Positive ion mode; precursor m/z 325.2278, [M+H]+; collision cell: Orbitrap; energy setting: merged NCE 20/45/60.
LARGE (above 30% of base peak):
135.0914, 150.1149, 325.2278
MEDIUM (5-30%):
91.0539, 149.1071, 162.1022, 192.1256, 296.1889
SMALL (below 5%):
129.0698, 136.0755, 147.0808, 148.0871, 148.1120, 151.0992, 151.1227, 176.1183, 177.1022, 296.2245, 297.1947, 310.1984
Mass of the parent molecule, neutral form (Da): 324.2202
What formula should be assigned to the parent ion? C21H29N2O+
Exercise: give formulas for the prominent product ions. 296.1889 C19H24N2O+; 192.1256 C11H16N2O+; 177.1022 C10H13N2O+; 150.1149 C9H14N2+; 149.1071 C9H13N2+; 129.0698 C10H9+; 91.0539 C7H7+
State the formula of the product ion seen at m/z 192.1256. C11H16N2O+
Determine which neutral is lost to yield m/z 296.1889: C2H5
Which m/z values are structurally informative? 91.0539 = benzyl/tropylium
Deduce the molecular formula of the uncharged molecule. C21H28N2O
Total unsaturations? 9
Does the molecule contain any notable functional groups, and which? amide; aniline nitrogen; benzene ring
Predicted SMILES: c1ccc(CCCC(=O)Nc2ccc(N(CC)CC)cc2C)cc1
